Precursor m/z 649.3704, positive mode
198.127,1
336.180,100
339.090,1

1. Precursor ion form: [2M+Na]+
2. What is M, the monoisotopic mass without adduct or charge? 313.1903
3. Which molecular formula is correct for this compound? C17H23N5O
4. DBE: 9
5. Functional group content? urea; benzene ring; pyrrolidine
6. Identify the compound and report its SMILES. Cn1cnc(CNC(=O)N2CCCC2(C)Cc2ccccc2)n1
7. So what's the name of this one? 2-benzyl-2-methyl-N-[(1-methyl-1H-1,2,4-triazol-3-yl)methyl]pyrrolidine-1-carboxamide
8. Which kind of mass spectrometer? Bruker timsTOF Pro 2
9. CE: 40 eV
10. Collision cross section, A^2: 248.7
